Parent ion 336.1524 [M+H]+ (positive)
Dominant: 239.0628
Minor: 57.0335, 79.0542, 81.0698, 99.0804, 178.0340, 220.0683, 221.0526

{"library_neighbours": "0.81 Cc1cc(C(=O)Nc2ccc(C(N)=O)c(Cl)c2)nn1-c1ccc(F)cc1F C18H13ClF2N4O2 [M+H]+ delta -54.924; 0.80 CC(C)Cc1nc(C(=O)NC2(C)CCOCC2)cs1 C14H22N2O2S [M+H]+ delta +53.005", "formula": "C17H19F2N3O2", "precursor_ion": "C17H20F2N3O2+", "smiles": "c1c(F)ccc(-n2nc(C(=O)NCC3CCCOC3)cc2C)c1F", "instrument": "Orbitrap ID-X", "collision_energy": "NCE 45"}
